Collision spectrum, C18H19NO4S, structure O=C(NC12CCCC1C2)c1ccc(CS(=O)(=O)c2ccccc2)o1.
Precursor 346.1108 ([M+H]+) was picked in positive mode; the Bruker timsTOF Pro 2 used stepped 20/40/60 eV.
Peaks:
- tall: 176.108 [C11H14NO+] / 249.022 [C12H9O4S+]
- medium: 80.027 [C5H4O+] / 95.050 [C6H7O+] / 108.021 [C6H4O2+] / 121.065 / 124.040 [C6H6NO2+] / 125.006 [C6H5OS+] / 135.081 / 204.103 [C12H14NO2+] / 205.111 [C12H15NO2+] / 346.112 [C18H20NO4S+]
- short: 97.011 [C5H5S+] / 109.012 [C6H5S+] / 125.048 [C6H7NO2+] / 134.097 [C9H12N+]
